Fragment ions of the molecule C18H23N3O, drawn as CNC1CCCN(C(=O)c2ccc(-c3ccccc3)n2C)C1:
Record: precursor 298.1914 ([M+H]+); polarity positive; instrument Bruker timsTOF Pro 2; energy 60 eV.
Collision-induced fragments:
over 30%: 115.0546. 5 to 30%: 128.0626, 129.0700, 184.0764. up to 5%: 89.0391, 127.0550, 156.0817.
Ion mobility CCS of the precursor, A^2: 177.3
